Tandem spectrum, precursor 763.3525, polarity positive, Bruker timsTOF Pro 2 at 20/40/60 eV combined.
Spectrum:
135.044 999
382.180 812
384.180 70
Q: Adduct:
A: [2M+H]+
Q: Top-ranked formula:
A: C18H27N3O4S
Q: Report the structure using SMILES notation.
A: COc1ccc(C(=O)N2CCN(S(=O)(=O)N3CCC(C)CC3)CC2)cc1
Q: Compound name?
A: 1-(4-methoxybenzoyl)-4-[(4-methylpiperidin-1-yl)sulfonyl]piperazine
